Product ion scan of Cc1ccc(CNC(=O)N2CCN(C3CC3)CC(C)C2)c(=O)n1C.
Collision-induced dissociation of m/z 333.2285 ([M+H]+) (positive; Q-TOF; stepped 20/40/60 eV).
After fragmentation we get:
84.0808:38[C5H10N+] 106.0651:29[C7H8N+] 108.0811:98[C7H10N+] 136.0762:999[C8H10NO+] 139.0869:25[C7H11N2O+] 155.1547:578[C9H19N2+] 179.0822:114[C9H11N2O2+] 333.2294:79[C18H29N4O2+]
Collision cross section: 177.7
